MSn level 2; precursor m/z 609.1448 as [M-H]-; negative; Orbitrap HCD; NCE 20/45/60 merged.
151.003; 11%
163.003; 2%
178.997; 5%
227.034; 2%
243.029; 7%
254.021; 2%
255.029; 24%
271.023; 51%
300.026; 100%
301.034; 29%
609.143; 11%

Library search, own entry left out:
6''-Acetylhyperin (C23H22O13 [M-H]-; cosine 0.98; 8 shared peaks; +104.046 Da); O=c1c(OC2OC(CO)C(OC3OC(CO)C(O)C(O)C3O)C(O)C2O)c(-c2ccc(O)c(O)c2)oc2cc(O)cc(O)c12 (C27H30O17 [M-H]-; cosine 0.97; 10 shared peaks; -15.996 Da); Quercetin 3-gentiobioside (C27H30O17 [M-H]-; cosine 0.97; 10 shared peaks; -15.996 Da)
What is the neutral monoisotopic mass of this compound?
610.1534
Which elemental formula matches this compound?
C27H30O16
Substructure-indicative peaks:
151.003 = flavonoid A-ring RDA ion (1,3A-)
Which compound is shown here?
RUTIN
SMILES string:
CC1OC(OCC2OC(Oc3c(-c4ccc(O)c(O)c4)oc4cc(O)cc(O)c4c3=O)C(O)C(O)C2O)C(O)C(O)C1O
Occurs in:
Hypericum perforatum, Styphnolobium japonicum, Vitis vinifera and others
